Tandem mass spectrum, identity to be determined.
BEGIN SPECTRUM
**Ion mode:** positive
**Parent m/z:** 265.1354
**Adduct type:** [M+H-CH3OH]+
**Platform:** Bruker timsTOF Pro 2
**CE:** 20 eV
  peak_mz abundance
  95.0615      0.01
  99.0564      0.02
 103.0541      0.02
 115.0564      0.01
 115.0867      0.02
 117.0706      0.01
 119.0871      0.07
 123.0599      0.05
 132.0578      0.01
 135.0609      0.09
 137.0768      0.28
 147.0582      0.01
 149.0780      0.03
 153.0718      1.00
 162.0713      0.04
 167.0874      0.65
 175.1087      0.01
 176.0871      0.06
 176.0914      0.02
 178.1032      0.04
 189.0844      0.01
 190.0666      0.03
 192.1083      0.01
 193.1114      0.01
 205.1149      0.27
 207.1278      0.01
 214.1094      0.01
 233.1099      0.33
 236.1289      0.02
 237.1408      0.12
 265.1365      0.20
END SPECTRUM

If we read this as [M+H-CH3OH]+, the neutral should be 265.1354 + 31.0189 = 296.1543 Da.
formula_candidates=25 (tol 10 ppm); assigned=C15H21FN2O3; error=+2.4 ppm; rdbe=6
Explained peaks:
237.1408 C13H18FN2O+, loss of carbon monoxide (CO)
233.1099 C13H14FN2O+, loss of methanol (CH4O)
205.1149 C12H14FN2+, loss of C2H4O2
178.1032 C11H13FN+, loss of C3H5NO2
176.0871 C11H11FN+, loss of C3H7NO2
162.0713 C10H9FN+, loss of C4H9NO2
153.0718 C9H10FO+, loss of C5H8N2O
135.0609 C9H8F+, loss of C5H10N2O2
123.0599 C8H8F+, loss of C6H10N2O2
Substructure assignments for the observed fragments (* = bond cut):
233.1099 *C(*)CN1CCNC(=O)C1c1ccc(F)cc1C
153.0718 *C(=O)C(*)c1ccc(F)cc1C
123.0599 *C(*)c1ccc(F)cc1C
Annotation: Fc1ccc(C2C(=O)NCCN2CC(OC)OC)c(C)c1, C15H21FN2O3
